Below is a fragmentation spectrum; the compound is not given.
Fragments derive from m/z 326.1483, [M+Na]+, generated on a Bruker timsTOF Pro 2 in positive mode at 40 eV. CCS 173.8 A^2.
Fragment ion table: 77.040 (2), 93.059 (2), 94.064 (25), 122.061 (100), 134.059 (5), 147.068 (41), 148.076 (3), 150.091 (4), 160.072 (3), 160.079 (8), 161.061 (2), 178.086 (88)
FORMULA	C16H21N3O3
SMILES	CC(C)Cc1noc(CN2CC(CO)Oc3ccccc32)n1
NAME	(4-{[3-(2-methylpropyl)-1,2,4-oxadiazol-5-yl]methyl}-3,4-dihydro-2H-1,4-benzoxazin-2-yl)methanol
